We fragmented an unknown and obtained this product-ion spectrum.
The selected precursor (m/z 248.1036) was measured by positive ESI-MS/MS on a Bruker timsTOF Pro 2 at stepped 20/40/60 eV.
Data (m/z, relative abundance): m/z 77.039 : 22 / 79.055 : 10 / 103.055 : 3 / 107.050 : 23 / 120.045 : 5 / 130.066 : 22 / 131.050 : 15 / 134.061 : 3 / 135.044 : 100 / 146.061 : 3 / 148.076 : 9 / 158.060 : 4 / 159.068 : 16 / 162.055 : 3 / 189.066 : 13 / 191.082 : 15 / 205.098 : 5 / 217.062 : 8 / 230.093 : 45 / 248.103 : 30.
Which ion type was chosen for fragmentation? [M+H]+
From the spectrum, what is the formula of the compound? C12H13N3O3
Which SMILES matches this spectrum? CNC(=O)Cc1noc(-c2cccc(O)c2C)n1
What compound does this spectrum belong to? 2-[5-(3-hydroxy-2-methylphenyl)-1,2,4-oxadiazol-3-yl]-N-methylacetamide
